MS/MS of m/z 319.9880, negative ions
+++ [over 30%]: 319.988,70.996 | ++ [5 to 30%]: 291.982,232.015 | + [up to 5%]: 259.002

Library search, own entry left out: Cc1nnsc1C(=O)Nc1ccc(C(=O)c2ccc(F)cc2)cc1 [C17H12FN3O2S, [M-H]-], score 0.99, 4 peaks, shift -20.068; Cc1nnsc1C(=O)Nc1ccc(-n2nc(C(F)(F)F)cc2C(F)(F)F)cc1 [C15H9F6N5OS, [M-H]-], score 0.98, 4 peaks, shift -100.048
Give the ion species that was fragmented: [M-H]-
Formula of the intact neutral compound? C11H7ClF3N3OS
Precursor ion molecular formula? C11H6ClF3N3OS-
Give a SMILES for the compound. Cc1nnsc1C(=O)Nc1cc(C(F)(F)F)ccc1Cl
Instrument: Orbitrap ID-X
Energy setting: 20% (normalized)
